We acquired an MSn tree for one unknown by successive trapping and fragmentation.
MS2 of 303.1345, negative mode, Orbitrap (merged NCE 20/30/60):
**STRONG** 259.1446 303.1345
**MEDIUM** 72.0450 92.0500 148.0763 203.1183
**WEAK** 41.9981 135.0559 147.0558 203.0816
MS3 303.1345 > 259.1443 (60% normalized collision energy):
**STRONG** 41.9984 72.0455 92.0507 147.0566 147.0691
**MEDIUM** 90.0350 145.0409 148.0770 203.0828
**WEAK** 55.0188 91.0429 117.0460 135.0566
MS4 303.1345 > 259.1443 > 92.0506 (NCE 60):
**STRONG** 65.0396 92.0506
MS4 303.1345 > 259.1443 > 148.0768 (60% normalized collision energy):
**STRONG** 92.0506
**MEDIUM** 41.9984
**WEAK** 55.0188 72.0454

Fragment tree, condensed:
C16H19N2O4- -(CO2)-> C15H19N2O2- -(C9H13NO2)-> C6H6N-
C16H19N2O4- -(CO2)-> C15H19N2O2- -(C6H9NO)-> C9H10NO-
1. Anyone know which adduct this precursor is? [M-H]-
2. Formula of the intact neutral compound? C16H20N2O4
3. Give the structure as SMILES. CCC(=O)Nc1cccc(C(=O)N2CCCC(C(=O)O)C2)c1
4. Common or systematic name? 1-[3-(propionylamino)benzoyl]piperidine-3-carboxylic acid
